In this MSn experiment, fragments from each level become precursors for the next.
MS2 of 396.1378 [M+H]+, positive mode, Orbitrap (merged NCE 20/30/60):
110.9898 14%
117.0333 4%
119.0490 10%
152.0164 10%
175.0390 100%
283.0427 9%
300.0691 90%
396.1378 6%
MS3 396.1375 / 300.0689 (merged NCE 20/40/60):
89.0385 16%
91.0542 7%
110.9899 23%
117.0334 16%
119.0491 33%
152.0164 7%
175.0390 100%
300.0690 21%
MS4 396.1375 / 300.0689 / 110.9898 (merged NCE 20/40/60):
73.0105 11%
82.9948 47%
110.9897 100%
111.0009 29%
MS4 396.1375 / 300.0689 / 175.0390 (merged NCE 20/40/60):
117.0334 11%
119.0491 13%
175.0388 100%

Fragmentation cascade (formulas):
C21H22N3O3S+, minus C5H8N2 gives C16H14NO3S+, minus C6H7NS gives C10H7O3+
formula: C21H21N3O3S
smiles: COc1cccc2cc(C(=O)NCC(c3ccsc3)n3nc(C)cc3C)oc12
